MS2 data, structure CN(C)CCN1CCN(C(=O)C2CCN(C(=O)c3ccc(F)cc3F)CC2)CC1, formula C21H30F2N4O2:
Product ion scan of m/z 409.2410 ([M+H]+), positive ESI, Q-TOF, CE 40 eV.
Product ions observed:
major [30-100%]:
364.1834 [C19H24F2N3O2+], 224.0889 [C12H12F2NO+], 141.0151 [C7H3F2O+], 113.1077 [C6H13N2+], 72.0808 [C4H10N+]
moderate [5-30%]:
321.1404 [C17H19F2N2O2+], 252.0829 [C13H12F2NO2+]
minor [0-5%]:
112.0994 [C6H12N2+], 84.0808 [C5H10N+], 70.0651 [C4H8N+]
